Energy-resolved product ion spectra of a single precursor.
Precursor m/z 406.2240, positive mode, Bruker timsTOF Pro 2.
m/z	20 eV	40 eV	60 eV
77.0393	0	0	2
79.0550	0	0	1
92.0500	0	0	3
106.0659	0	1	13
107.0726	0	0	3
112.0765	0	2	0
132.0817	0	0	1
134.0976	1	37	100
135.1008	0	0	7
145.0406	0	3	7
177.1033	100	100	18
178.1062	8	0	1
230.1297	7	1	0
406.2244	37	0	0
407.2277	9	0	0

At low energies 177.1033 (C10H13N2O+) dominates the spectrum; 134.0976 (C9H12N+) does so at high energies.
- Adduct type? [M+H]+
- Assign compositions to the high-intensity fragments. 177.1033 C10H13N2O+; 134.0976 C9H12N+; 106.0659 C7H8N+
- Empirical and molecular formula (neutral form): C23H27N5O2
- Best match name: N-[3-(6-methylpyridin-2-yl)propyl]-4-(3-phenyl-1,2,4-oxadiazol-5-yl)piperidine-1-carboxamide
- Can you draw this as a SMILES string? Cc1cccc(CCCNC(=O)N2CCC(c3nc(-c4ccccc4)no3)CC2)n1
